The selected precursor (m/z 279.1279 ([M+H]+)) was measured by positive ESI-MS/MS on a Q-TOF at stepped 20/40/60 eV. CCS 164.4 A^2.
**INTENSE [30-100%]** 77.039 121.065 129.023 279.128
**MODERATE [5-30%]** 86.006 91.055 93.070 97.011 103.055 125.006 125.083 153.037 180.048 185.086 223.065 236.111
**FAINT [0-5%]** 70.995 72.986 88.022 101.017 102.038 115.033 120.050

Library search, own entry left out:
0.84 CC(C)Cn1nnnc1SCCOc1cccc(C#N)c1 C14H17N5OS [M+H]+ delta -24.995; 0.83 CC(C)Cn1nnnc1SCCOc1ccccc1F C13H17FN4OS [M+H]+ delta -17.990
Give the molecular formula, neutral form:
C13H18N4OS
Any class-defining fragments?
77.039 = phenyl
Resolved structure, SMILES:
CC(C)Cn1nnnc1SCCOc1ccccc1
